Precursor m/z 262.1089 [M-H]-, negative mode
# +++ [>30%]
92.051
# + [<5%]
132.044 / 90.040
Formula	C14H17NO4
Precursor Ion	C14H16NO4-
Rdbe	7
Smiles	c1c(NC(=O)CCC2CCOC2)cccc1C(=O)O
Instrument	Bruker timsTOF Pro 2
Collision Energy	60 eV
Ccs	166.7
